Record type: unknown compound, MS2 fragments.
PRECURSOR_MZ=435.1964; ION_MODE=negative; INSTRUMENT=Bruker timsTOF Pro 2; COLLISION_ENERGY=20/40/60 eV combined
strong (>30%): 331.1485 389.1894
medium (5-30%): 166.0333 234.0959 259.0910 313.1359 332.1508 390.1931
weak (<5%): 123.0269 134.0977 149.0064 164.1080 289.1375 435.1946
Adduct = [M+HCOO]-
Neutral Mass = 390.1977
Precursor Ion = C22H31N2O5S-
Fragments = 389.1894 C21H29N2O3S-, 331.1485 C18H23N2O2S-, 259.0910 C14H15N2OS-, 234.0959 C13H16NOS-, 166.0333 C8H8NOS-
Neutral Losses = CH2O2 (formic acid from the adduct) to 389.1894
Formula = C21H30N2O3S
Rdbe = 8
Groups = amide; alcohol; piperidine; thiophene
Smiles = CC(C)(O)CC(=O)NC1(C2CCN(C(=O)C3CC3c3ccsc3)CC2)CC1
